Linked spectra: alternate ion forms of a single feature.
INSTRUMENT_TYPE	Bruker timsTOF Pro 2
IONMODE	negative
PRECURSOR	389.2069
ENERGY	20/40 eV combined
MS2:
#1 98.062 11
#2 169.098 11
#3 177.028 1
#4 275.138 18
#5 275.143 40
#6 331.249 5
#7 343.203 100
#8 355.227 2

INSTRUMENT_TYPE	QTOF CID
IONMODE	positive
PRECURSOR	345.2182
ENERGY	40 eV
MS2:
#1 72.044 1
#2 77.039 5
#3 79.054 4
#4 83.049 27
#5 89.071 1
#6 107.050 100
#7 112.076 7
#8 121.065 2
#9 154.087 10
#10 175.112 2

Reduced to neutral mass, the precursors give 344.2087 from 389.2069 as [M+HCOO]-, 344.2109 from 345.2182 as [M+H]+.
FORMULA	C20H28N2O3
FRAGMENTS	from the [M+H]+ precursor, 154.087 C8H12NO2+; 112.076 C6H10NO+; 107.050 C7H7O+; 83.049 C5H7O+; 77.039 C6H5+
SMILES	CC1CC1C(=O)NCCC(=O)NCc1ccccc1OC1CCCC1
